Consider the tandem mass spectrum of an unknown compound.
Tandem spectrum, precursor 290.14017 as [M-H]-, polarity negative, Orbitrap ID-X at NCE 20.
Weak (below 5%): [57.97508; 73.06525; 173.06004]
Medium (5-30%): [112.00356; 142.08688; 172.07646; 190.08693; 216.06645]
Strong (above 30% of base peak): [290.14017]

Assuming [M-H]-, subtracting the adduct gives 290.14017 + 1.0073 = 291.1474 Da for the neutral.
5 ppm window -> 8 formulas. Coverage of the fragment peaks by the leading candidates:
C9H21N7O2S -1.0 ppm, 73%
C16H21NO4 +1.3 ppm, 96%
C14H23F2NOS +2.1 ppm, 51%
C11H22ClN5O2 +4.3 ppm, 46%
C10H22N5O3P +4.9 ppm, 96%
Fragment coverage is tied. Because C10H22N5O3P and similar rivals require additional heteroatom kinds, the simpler C16H21NO4 is chosen (+1.3 ppm; RDBE 7).
Consistent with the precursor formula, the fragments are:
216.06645 C12H10NO3-, loss of C4H10O
190.08693 C11H12NO2-, loss of a Boc group, as isobutene + CO2 (C5H8O2)
172.07646 C11H10NO-, loss of C5H10O3
142.08688 C7H12NO2-, loss of C9H8O2
112.00356 C4H2NO3-, loss of C12H18O
Note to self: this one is CC(C)(C)OC(=O)N1CC(c2ccccc2)CC1C(=O)O, C16H21NO4.
